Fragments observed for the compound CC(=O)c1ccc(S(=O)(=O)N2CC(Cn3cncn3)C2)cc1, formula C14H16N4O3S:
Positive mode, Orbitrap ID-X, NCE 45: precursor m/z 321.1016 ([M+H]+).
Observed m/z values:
321.102 = 24 <C14H17N4O3S+>, 212.038 = 3 <C9H10NO3S+>, 183.011 = 71 <C8H7O3S+>, 147.055 = 100, 146.096 = 3, 146.060 = 3, 137.060 = 18, 133.065 = 8, 122.071 = 7 <C6H8N3+>, 119.049 = 27 <C8H7O+>, 110.071 = 17 <C5H8N3+>, 109.063 = 18 <C5H7N3+>, 108.055 = 38 <C5H6N3+>, 105.070 = 4, 91.054 = 37 <C7H7+>, 70.040 = 11 <C2H4N3+>, 68.049 = 6 <C4H6N+>, 43.018 = 14 <C2H3O+>
